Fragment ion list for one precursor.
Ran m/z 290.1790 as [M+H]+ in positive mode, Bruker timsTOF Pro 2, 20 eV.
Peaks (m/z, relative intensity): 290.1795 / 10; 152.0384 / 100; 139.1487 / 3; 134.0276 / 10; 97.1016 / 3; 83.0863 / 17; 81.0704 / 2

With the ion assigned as [M+H]+, the free molecule has mass 290.1790 - 1.0073 = 289.1717.
Of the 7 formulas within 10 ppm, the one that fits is C14H27NO3S (+1.9 ppm, RDBE 2).
MS2 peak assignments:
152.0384 C4H10NO3S+, loss of C10H18
134.0276 C4H8NO2S+, loss of C10H20O
83.0863 C6H11+, loss of C8H17NO3S
Pieces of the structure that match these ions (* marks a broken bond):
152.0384 *N(C)C(=O)CS(C)(=O)=O
So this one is N-(4-tert-butylcyclohexyl)-2-methanesulfonyl-N-methylacetamide, C14H27NO3S, with SMILES CN(C(=O)CS(C)(=O)=O)C1CCC(C(C)(C)C)CC1.
